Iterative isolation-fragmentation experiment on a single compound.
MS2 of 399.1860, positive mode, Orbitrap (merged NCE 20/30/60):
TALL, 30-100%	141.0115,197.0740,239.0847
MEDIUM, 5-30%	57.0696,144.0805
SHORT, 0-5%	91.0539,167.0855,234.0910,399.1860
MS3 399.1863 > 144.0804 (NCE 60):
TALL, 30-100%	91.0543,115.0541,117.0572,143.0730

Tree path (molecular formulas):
C21H27N4O2S+ -(C11H17N3O2S)-> C10H10N+
Q: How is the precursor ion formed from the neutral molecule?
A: [M+H]+
Q: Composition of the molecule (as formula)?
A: C21H26N4O2S
Q: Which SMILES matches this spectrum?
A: N(CC(C)C)(C(C)=O)c1nc(C)c(C(=O)NCCc2c[nH]c3ccccc23)s1
